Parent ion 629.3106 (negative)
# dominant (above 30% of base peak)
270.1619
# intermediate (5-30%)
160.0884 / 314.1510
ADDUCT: [2M-H]-
NEUTRAL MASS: 315.1583
FORMULA: C17H21N3O3
SMILES: Cc1ccc2[nH]c(CNC(=O)C(C(=O)O)C3CCCC3)nc2c1
INSTRUMENT: Bruker timsTOF Pro 2
COLLISION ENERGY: stepped 20/40/60 eV
CCS: 247.4
